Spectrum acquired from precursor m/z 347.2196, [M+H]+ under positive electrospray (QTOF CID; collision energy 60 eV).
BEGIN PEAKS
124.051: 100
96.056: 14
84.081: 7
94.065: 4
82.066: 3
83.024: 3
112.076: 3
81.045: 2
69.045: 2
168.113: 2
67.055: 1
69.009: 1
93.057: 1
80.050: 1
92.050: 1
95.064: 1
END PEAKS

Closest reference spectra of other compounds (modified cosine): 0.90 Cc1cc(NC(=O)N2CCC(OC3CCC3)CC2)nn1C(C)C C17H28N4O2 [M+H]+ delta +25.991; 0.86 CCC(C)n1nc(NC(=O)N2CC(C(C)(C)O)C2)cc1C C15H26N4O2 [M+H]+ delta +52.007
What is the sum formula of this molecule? C17H26N6O2
Ring/double-bond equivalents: 8
Resolved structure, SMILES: CCC(C)n1nc(NC(=O)N2CCC(c3nc(C)no3)CC2)cc1C
